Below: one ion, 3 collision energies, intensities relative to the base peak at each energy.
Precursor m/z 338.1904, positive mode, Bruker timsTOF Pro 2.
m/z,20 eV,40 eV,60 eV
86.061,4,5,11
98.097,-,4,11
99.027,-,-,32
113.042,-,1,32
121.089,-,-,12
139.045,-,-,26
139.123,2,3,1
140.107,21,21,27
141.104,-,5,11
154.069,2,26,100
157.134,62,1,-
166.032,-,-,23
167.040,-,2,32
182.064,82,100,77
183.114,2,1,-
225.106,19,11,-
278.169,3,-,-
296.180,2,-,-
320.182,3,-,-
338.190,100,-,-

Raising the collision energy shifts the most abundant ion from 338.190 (C17H28N3O2S+) to 154.069 (C8H12NS+).
- Name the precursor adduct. [M+H]+
- What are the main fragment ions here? 225.106 C11H17N2OS+; 182.064 C9H12NOS+; 167.040 C8H9NOS+; 166.032 C8H8NOS+; 157.134 C8H17N2O+; 154.069 C8H12NS+; 141.104 C7H13N2O+; 140.107 C8H14NO+
- Neutral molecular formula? C17H27N3O2S
- What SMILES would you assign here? C(C(=O)N1CCN(C(C)=O)CC1(C)C)c1nc(C(C)C)c(C)s1
